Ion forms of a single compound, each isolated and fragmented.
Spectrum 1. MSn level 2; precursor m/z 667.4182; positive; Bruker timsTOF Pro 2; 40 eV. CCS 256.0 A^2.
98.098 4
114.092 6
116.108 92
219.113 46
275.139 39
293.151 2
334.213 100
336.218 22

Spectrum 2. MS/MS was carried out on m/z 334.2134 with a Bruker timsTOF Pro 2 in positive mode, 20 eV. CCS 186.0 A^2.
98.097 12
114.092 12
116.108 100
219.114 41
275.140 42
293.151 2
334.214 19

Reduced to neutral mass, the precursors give 333.2055 from 667.4182 as [2M+H]+, 333.2061 from 334.2134 as [M+H]+.
{"formula": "C18H27N3O3", "fragments": "from the [M+H]+ precursor, 275.140 C15H19N2O3+; 219.114 C12H15N2O2+; 116.108 C6H14NO+; 114.092 C6H12NO+; 98.097 C6H12N+", "smiles": "CC(C)NC(=O)c1cccc(CNC(=O)N2CC(C)OC(C)C2)c1"}
